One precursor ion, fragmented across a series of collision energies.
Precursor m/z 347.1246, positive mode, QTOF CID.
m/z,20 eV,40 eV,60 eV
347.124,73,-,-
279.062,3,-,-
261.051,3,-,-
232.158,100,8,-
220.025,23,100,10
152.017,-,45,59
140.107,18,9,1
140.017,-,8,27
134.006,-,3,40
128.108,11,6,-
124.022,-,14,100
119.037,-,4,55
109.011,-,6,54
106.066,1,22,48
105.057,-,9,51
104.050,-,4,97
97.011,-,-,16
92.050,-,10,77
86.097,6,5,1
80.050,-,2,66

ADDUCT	[M+H]+
FRAGMENTS	220.025 C8H8F2NO2S+; 140.107 C8H14NO+; 140.017 C6H6NOS+; 134.006 C7H4NS+; 128.108 C7H14NO+; 124.022 C6H6NS+; 106.066 C7H8N+; 105.057 C7H7N+
FORMULA	C15H20F2N2O3S
SMILES	S(=O)(=O)(c1ccccc1NCCC(=O)NC1CCCC1)C(F)F
NAME	N-cyclopentyl-3-[(2-difluoromethanesulfonylphenyl)amino]propanamide
